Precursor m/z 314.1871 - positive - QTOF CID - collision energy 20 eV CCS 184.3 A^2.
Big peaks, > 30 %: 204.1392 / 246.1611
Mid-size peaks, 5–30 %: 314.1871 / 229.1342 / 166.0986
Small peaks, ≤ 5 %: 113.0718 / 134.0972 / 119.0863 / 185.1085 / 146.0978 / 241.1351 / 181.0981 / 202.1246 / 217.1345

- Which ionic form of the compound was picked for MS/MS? [M+H]+
- Neutral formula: C18H23N3O2
- Canonical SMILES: CCc1ccc(C2CN(Cc3noc(C4CC4)n3)CCO2)cc1
